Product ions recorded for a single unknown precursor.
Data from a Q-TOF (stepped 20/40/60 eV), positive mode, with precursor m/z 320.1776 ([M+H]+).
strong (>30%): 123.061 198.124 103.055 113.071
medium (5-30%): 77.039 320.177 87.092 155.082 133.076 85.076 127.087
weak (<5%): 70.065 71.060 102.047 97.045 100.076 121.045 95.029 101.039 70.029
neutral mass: 319.1696
precursor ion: C17H23FN3O2+
fragments: 198.124 C9H16N3O2+; 155.082 C7H11N2O2+; 133.076 C8H9N2+; 123.061 C8H8F+; 113.071 C5H9N2O+; 103.055 C8H7+; 87.092 C4H11N2+; 77.039 C6H5+
diagnostic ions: 77.039 = phenyl
formula: C17H22FN3O2
rdbe: 8
groups: amide; tertiary amine; benzene ring; piperazine; aryl fluoride
smiles: CC(c1cccc(F)c1)N1CCN(C(=O)C(=O)NC2CC2)CC1
